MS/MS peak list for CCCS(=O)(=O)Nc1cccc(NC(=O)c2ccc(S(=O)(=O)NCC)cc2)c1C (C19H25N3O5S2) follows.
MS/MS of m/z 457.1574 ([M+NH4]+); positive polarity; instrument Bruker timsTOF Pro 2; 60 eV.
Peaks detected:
STRONG, above 30% of base peak: 121.0292 / 121.0773 [C7H9N2+] / 148.0769 / 212.0383 [C9H10NO3S+]. MEDIUM, 5-30%: 147.0562 [C8H7N2O+] / 195.0928 [C13H11N2+] / 208.0643 / 211.0862.
